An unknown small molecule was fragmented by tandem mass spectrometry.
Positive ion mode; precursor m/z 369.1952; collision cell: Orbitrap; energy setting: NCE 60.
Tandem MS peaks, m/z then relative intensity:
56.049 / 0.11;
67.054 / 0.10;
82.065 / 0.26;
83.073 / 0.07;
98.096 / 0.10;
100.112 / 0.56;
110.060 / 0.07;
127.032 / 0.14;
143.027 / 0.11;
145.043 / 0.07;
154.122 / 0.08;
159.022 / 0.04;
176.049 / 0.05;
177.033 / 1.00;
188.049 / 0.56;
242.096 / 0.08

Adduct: [M+H]+
Formula: C17H28N4O3S
Smiles: CCn1cnc(S(=O)(=O)N2CCC(C(=O)N3CCC(C)CC3)CC2)c1
